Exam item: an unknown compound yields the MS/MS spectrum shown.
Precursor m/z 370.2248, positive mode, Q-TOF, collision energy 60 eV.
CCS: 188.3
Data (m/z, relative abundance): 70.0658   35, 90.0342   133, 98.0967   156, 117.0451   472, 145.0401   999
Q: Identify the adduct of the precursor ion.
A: [M+H]+
Q: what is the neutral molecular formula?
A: C20H27N5O2
Q: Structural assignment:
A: CN1CCCC1CNC(=O)C1CCCN(C(=O)c2ccc3[nH]ncc3c2)C1
